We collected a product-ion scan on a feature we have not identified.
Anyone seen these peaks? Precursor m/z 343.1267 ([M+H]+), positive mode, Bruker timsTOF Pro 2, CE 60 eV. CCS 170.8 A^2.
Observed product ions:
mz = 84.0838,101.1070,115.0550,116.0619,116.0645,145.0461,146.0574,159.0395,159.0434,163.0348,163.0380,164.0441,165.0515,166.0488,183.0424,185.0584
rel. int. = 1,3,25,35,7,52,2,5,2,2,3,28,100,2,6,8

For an [M+H]+ ion, the uncharged species has mass 343.1267 - 1.0073 = 342.1194 Da.
Accurate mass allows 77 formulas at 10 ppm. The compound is C16H17F3N2O3 (+0.9 ppm, 8 rings plus double bonds).
Major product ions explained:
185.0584 C10H8F3+, loss of C6H10N2O3
183.0424 C10H6F3+, loss of C6H12N2O3
165.0515 C10H7F2+, loss of C6H11FN2O3
163.0380 C9H7O3+, loss of C7H11F3N2
116.0619 C9H8+, loss of C7H10F3N2O3
Here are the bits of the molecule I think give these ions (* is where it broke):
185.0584 *C1(c2cccc(C(F)(F)F)c2)CC1
183.0424 *C1(c2cccc(C(F)(F)F)c2)CC1
116.0619 *c1cccc(C2(*)CC2)c1
The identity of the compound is NC(=O)C1CN(C(=O)C2(c3cccc(C(F)(F)F)c3)CC2)CCO1, formula C16H17F3N2O3.
